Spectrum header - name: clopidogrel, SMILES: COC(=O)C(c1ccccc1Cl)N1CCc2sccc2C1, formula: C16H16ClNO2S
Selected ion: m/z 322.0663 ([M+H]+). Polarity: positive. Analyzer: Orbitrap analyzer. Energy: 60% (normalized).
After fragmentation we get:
(45.034 11) = C2H5O+
(91.054 7) = C7H7+
(105.033 6)
(109.065 3)
(125.015 36) = C7H6Cl+
(152.026 19) = C8H7ClN+
(154.042 3) = C8H9ClN+
(155.026 100) = C8H8ClO+
(183.021 7) = C9H8ClO2+
(184.052 4) = C9H11ClNO+
